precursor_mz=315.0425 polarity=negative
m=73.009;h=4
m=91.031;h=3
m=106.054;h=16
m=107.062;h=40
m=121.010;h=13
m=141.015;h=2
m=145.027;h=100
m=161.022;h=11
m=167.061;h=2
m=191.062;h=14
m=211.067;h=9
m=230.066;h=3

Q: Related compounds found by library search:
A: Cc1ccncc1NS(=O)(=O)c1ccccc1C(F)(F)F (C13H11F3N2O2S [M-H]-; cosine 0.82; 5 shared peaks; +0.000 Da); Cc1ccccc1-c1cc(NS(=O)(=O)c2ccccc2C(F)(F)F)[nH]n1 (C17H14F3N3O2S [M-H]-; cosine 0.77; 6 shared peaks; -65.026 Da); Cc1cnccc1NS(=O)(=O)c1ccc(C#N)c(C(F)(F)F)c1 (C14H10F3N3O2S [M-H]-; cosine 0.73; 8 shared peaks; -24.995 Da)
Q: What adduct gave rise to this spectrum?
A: [M-H]-
Q: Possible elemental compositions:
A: C13H11F3N2O2S (+1.4 ppm), C11H13F4O4P (+3.2 ppm), C16H10F2N2OS (+5.0 ppm); 85 CHNOPSFCl formulas within 10 ppm
Q: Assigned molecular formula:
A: C13H11F3N2O2S
Q: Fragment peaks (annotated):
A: 145.027 C7H4F3-; 107.062 C6H7N2-; 106.054 C6H6N2-
Q: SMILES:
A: Cc1cnccc1NS(=O)(=O)c1ccc(C(F)(F)F)cc1
Q: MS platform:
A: Bruker timsTOF Pro 2
Q: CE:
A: 60 eV
Q: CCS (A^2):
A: 163.9
